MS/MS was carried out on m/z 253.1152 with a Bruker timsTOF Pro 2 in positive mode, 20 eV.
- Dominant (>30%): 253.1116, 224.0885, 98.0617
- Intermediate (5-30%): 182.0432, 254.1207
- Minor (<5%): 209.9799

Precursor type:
[M+H]+
Formulas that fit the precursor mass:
C13H14F2N2O (+2.0 ppm), C10H21ClN2OS (+6.4 ppm), C6H11F3N8 (+8.1 ppm); 15 CHNOPSFCl formulas within 10 ppm
Determine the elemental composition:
C13H14F2N2O
What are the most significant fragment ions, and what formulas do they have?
224.0885 C12H12F2NO+; 98.0617 C5H8NO+
Give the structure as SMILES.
O=C(C1CCNC1)N1CCc2c(F)cc(F)cc21
